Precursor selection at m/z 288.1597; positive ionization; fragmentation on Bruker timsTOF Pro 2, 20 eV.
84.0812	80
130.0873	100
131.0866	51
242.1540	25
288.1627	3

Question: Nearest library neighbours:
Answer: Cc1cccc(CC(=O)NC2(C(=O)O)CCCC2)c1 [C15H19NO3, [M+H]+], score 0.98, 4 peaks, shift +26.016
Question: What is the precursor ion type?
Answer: [M+H]+
Question: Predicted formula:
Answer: C17H21NO3
Question: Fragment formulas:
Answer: 242.1540 C16H20NO+, 131.0866 C10H11+, 130.0873 C6H12NO2+, 84.0812 C5H10N+
Question: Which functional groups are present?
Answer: carboxylic acid, amide, benzene ring
Question: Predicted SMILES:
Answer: N(C(=O)Cc1cccc(C2CC2)c1)C1(C(=O)O)CCCC1
